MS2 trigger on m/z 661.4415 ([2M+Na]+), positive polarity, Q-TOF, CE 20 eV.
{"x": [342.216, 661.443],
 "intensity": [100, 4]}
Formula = C18H29N3O2
